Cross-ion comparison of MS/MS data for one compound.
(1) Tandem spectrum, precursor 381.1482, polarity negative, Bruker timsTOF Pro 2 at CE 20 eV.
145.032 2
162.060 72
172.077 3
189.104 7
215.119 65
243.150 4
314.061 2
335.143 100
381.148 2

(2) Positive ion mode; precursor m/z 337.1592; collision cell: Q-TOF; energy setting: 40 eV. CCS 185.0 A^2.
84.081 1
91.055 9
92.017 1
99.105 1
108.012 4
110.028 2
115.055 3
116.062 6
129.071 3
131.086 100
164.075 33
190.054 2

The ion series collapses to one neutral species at 336.1500 from 381.1482 as [M+HCOO]-, 336.1519 from 337.1592 as [M+H]+.
FORMULA	C17H24N2O3S
FRAGMENTS	from the [M+HCOO]- precursor, 335.143 C17H23N2O3S-, 243.150 C15H19N2O-, 215.119 C13H15N2O-, 189.104 C11H13N2O-, 162.060 C6H12NO2S-
SMILES	CC1C(C)S(=O)(=O)CCN1C(=O)NCc1ccc2c(c1)CCC2
